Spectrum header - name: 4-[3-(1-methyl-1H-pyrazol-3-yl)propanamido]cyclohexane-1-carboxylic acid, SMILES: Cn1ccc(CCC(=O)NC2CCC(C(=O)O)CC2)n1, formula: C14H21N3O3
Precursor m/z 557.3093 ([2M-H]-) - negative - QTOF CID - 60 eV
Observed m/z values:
{"mz": [124.0761,142.0870,152.0825,234.1612,278.1520], "ab": [5,17,8,26,100], "annotation": ["C7H10NO-","C7H12NO2-","C7H10N3O-","C13H20N3O-","C14H20N3O3-"]}
